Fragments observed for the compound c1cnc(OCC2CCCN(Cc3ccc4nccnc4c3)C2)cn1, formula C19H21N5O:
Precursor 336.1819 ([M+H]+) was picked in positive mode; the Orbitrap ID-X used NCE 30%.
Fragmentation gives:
strong (>30%): 240.1494 143.0599
medium (5-30%): 336.1821 186.1023 148.0865 135.0913
weak (<5%): 179.1287 96.0802
